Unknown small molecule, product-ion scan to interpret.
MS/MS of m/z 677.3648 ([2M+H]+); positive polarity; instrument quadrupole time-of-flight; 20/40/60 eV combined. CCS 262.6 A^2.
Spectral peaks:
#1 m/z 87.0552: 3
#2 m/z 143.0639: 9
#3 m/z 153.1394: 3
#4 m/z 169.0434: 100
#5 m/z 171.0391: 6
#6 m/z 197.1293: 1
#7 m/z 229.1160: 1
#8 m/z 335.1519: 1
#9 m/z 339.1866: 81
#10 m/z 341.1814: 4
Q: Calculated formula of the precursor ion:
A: C32H53N8O4S2+
Q: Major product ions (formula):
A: 169.0434 C7H9N2OS+; 143.0639 C6H11N2S+
Q: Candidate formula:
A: C16H26N4O2S
Q: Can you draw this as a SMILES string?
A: CCNc1nc(C)c(C(=O)NCCNC(=O)CC2CCCC2)s1
Q: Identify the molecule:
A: 2-cyclopentyl-N-(2-{[2-(ethylamino)-4-methyl-1,3-thiazol-5-yl]formamido}ethyl)acetamide
